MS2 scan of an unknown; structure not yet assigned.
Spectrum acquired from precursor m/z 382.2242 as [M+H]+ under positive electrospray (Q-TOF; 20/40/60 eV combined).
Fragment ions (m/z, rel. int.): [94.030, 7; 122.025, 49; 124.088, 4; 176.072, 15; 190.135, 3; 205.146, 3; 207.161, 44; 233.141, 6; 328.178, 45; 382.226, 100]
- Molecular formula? C21H27N5O2
- Structure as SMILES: O=C(c1ccc(OCC2CC2)nc1)N1CCC(c2nnc3n2CCCC3)CC1
